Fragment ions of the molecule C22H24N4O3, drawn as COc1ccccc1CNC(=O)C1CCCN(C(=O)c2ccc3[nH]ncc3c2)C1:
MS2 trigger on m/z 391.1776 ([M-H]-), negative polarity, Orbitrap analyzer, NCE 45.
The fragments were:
TALL, > 30 %: m/z 41.9981, 98.0607, 242.1292, 285.1354
MEDIUM, 5–30 %: m/z 117.0454, 120.0450, 174.0668, 186.0666
